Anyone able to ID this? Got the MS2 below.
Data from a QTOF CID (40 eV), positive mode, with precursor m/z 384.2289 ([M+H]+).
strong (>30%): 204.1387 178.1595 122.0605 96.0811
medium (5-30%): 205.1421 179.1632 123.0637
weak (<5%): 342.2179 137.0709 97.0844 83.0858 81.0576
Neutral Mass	383.2209
Precursor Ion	C22H30N3O3+
Fragments	204.1387 C13H18NO+; 178.1595 C12H20N+; 122.0605 C7H8NO+; 96.0811 C6H10N+; 83.0858 C6H11+
Formula	C22H29N3O3
Rdbe	10
Groups	amide, methoxy, benzene ring
Name	1-cyclohexyl-N-(4-acetamido-3-methoxyphenyl)-2,5-dimethyl-1H-pyrrole-3-carboxamide
Smiles	COc1cc(NC(=O)c2cc(C)n(C3CCCCC3)c2C)ccc1NC(C)=O
